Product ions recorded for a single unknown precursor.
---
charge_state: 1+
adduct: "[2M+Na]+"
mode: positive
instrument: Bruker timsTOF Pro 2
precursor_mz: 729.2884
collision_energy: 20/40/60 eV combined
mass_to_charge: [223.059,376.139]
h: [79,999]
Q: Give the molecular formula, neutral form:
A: C18H19N5O3
Q: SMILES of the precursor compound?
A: C(=O)(Nc1ccn(Cc2ccccn2)n1)NC(CO)c1cccc(O)c1
Q: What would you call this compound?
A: 1-[2-hydroxy-1-(3-hydroxyphenyl)ethyl]-3-{1-[(pyridin-2-yl)methyl]-1H-pyrazol-3-yl}urea
